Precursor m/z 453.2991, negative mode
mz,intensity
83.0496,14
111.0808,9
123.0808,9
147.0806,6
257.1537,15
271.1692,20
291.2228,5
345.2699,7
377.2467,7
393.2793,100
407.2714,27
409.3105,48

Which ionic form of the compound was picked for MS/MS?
[M-H]-
Formula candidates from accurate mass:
C24H42F4O3 (-1.4 ppm), C25H38N6O2 (+1.7 ppm), C27H44F2OS (-3.8 ppm), C29H42O4 (-4.3 ppm), C20H38F4N6O (+4.5 ppm); 31 CHNOPSFCl formulas within 5 ppm
What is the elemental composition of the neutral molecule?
C29H42O4
Note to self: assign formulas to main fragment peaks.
409.3105 C28H41O2-; 393.2793 C27H37O2-; 377.2467 C26H33O2-; 271.1692 C18H23O2-; 257.1537 C17H21O2-; 123.0808 C8H11O-; 111.0808 C7H11O-; 83.0496 C5H7O-
Which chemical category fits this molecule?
Lipids and lipid-like molecules / Steroids and steroid derivatives
What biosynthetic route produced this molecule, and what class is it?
Terpenoids; Steroids; Ergostane steroids
Deduced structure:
C=C(CCC(C)C1CCC2C3=C(C(=O)CC21C)C1(C)CCC(=O)C(C)C1CC3)C(C)C(=O)O
Identified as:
Antcin A
In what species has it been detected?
Taiwanofungus camphoratus
Instrument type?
Orbitrap ID-X
CE:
NCE 60
